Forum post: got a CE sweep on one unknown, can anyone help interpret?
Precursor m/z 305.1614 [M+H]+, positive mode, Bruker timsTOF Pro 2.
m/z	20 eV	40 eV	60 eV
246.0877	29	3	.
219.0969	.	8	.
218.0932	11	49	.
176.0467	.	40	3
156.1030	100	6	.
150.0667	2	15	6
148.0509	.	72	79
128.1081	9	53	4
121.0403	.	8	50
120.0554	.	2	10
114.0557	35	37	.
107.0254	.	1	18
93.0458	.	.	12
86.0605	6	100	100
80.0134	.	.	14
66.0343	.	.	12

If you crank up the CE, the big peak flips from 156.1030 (C8H14NO2+) to 86.0605 (C4H8NO+).
FRAGMENTS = 246.0877 C12H12N3O3+; 218.0932 C11H12N3O2+; 176.0467 C8H6N3O2+; 156.1030 C8H14NO2+; 150.0667 C7H8N3O+; 148.0509 C7H6N3O+; 128.1081 C7H14NO+; 121.0403 C6H5N2O+
FORMULA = C15H20N4O3
SMILES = Cc1noc2ncc(NC(=O)CCCC(=O)NC(C)C)cc12
NAME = N'-{3-methyl-[1,2]oxazolo[5,4-b]pyridin-5-yl}-N-(propan-2-yl)pentanediamide
